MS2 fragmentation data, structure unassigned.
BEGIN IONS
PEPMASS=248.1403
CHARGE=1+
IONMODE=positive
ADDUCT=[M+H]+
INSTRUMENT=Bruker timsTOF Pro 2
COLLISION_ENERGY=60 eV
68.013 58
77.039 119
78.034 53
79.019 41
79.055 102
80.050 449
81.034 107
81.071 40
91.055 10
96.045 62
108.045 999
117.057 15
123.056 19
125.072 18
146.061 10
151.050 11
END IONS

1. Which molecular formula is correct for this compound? C13H17N3O2
2. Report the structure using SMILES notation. NC1CC(C(=O)NCc2cncc(O)c2)C2CC12
